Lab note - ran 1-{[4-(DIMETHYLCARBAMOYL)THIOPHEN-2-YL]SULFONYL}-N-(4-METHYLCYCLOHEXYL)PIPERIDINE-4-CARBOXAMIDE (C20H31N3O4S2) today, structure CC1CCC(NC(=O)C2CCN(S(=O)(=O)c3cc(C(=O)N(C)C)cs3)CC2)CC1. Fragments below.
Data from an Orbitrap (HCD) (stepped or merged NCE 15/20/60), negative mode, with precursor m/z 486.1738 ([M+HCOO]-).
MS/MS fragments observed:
intense [> 30 %]: 44.998. moderate [5–30 %]: 154.032 233.005 440.171 486.177.
